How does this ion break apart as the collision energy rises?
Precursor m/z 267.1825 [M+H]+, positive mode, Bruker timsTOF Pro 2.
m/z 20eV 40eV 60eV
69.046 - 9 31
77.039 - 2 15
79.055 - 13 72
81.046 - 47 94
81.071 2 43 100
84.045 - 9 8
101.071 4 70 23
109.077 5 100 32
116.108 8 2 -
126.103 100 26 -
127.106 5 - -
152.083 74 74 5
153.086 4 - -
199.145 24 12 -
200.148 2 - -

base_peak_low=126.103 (C6H12N3+); base_peak_high=81.071 (C6H9+)
fragments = 199.145 C10H19N2O2+, 152.083 C7H10N3O+, 126.103 C6H12N3+, 109.077 C6H9N2+, 101.071 C4H9N2O+, 81.071 C6H9+, 81.046 C4H5N2+, 79.055 C6H7+
formula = C13H22N4O2
smiles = CC(Cn1cccn1)NC(=O)NC1CCC(O)CC1
